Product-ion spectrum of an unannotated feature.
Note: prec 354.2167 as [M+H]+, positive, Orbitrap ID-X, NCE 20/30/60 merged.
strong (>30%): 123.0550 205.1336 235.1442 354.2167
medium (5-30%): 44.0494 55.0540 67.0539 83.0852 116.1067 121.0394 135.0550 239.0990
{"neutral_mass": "353.2103", "formula": "C21H27N3O2", "rdbe": "10", "smiles": "CCC(CC)(CO)CNc1ncccc1C(=O)N1CCc2ccccc21"}
